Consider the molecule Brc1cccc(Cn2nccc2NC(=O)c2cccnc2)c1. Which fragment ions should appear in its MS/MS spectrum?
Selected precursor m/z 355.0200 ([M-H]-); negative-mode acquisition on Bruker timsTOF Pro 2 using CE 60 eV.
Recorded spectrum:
major (30-100%) | 78.9188, 108.0201, 185.0471
moderate (5-30%) | 78.0346, 146.0382
minor (0-5%) | 65.0144
